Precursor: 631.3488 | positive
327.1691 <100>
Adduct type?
[2M+Na]+
What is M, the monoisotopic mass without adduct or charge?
304.1787
What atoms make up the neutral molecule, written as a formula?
C17H24N2O3
Precursor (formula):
C34H48N4NaO6+
Can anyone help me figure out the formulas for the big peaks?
327.1691 C17H24N2NaO3+
Instrument:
Bruker timsTOF Pro 2
Collision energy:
20 eV
Collision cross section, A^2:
253.0
